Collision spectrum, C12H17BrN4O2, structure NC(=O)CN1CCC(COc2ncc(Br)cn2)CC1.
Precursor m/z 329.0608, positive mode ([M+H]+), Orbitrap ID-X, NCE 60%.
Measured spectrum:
       mass/charge Relative intensity
            44.049                 25
            59.060                 38
            67.054                 22
            69.070                 75
            82.065                 57
            87.055                 97
            98.096                 59
           110.096                390
           155.118               1000
           284.040                 23
